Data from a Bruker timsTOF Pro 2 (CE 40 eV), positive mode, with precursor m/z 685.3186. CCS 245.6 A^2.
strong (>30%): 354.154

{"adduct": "[2M+Na]+", "formula": "C16H21N5O3", "rdbe": "9"}
